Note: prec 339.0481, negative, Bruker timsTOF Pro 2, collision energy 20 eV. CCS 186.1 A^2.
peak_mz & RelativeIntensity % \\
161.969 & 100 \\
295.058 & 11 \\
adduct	[M-H]-
neutral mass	340.0551
formula	C14H16N2O4S2
fragments	295.058 C13H15N2O2S2-; 161.969 C4H4NO2S2-
rdbe	8
smiles	Cc1ccc(C(C)(C)NS(=O)(=O)c2csc(C(=O)O)c2)cn1
